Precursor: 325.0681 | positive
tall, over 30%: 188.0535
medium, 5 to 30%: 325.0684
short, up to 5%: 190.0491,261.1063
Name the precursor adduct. [M+H]+. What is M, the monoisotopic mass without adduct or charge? 324.0602. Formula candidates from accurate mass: C14H16N2O3S2 (+1.8 ppm), C11H21Cl2F2O2P (-5.0 ppm), C10H16ClF3O6 (+6.4 ppm); 91 CHNOPSFCl formulas within 10 ppm. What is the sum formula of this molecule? C14H16N2O3S2. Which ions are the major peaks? 188.0535 C11H10NS+. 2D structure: CNC(=O)CS(=O)(=O)Cc1sc(-c2ccccc2)nc1C. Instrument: Bruker timsTOF Pro 2. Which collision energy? 20 eV. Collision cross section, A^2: 173.8.
